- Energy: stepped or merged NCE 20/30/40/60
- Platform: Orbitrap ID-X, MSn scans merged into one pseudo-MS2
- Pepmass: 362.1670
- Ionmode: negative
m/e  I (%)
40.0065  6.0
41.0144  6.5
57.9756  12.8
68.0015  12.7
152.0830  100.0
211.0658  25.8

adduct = [M-H]-
formula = C17H25N5O2S
smiles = O=C(Nc1nncs1)C1CCN(C(=O)NCC2CC3CCC2C3)CC1
